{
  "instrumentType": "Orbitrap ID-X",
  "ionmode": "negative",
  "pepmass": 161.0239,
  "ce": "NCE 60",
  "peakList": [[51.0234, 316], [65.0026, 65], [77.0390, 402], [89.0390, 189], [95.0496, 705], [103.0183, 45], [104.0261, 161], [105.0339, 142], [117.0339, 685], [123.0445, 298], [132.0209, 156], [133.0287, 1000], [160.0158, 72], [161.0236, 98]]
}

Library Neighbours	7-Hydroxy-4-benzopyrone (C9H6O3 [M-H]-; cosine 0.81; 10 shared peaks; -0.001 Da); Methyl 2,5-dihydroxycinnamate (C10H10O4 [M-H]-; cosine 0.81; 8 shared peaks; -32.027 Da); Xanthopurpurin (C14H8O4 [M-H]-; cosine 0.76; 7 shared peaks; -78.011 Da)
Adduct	[M-H]-
Candidate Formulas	C7H8F2S (-1.9 ppm), C4H7ClN4O (+2.1 ppm), C9H6O3 (-3.2 ppm)
Formula	C9H6O3
Neutral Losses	CO (carbon monoxide) to 133.0287
Class	Phenylpropanoids and polyketides > Coumarins and derivatives
Name	6-Hydroxycoumarin
Smiles	O=c1ccc2cc(O)ccc2o1
